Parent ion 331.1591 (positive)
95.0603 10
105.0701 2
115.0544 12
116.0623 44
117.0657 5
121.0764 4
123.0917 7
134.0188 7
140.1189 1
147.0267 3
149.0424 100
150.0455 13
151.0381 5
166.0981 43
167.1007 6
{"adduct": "[M+H]+", "candidate_formulas": "C17H22N4OS (+1.2 ppm), C12H26O10 (-2.3 ppm), C11H25Cl2FN6 (+5.0 ppm), C14H26N4OS2 (-9.0 ppm), C17H27FOS2 (+9.4 ppm); 47 CHNOPSFCl formulas within 10 ppm", "formula": "C17H22N4OS", "precursor_ion": "C17H23N4OS+", "rdbe": "9", "name": "1-(3,4-dihydro-2H-1-benzothiopyran-4-yl)-3-[3-(5-methyl-1H-pyrazol-4-yl)propyl]urea", "smiles": "Cc1[nH]ncc1CCCNC(=O)NC1CCSc2ccccc21", "instrument": "Bruker timsTOF Pro 2", "collision_energy": "40 eV", "ccs": "167.4"}
